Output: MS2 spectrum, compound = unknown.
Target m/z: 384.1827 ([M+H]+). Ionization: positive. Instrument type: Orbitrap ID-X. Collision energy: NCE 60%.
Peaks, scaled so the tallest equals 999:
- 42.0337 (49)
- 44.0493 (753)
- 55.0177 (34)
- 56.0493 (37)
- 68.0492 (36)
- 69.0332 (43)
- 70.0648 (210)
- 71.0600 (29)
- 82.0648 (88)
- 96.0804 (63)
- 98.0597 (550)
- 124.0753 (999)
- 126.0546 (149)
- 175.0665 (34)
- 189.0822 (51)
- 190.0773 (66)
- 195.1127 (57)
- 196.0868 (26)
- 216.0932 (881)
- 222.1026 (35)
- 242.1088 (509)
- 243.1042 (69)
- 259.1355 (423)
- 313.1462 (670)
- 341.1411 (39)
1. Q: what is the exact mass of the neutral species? 383.1758
2. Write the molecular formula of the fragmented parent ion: C20H23FN5O2+
3. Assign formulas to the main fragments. 313.1462 C17H18FN4O+, 216.0932 C12H11FN3+, 124.0753 C7H10NO+, 98.0597 C5H8NO+, 44.0493 C2H6N+
4. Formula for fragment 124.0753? C7H10NO+
5. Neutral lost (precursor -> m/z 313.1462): C3H5NO
6. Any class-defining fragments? 70.0648 = pyrrolinium (proline/pyrrolidine immonium)
7. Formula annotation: C20H22FN5O2
8. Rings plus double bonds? 12
9. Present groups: amide, lactam, aniline nitrogen, benzene ring, piperazine, pyrimidine, aryl fluoride
10. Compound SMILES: C1C(=O)N(C)CC1C(=O)N1CCN(c2ncnc(-c3ccccc3)c2F)CC1
